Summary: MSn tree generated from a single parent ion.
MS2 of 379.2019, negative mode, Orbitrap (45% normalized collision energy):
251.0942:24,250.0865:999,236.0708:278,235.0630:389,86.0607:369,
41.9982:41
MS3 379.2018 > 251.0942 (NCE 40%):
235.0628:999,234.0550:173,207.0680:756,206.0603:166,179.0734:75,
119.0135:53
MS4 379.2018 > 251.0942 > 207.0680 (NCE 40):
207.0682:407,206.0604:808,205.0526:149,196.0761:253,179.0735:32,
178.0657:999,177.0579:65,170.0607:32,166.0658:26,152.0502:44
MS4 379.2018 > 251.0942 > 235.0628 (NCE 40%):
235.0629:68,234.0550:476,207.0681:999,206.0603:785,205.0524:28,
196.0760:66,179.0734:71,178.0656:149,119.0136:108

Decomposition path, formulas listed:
C23H27N2O3- -(C7H14NO)-> C16H13NO2- -(C2H4O)-> C14H9NO-
C23H27N2O3- -(C7H14NO)-> C16H13NO2- -(CH4)-> C15H9NO2-
{"adduct": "[M-H]-", "formula": "C23H28N2O3", "smiles": "CCOc1ccc(C(CNC(=O)C(C)C)c2c[nH]c3ccccc23)cc1OC"}
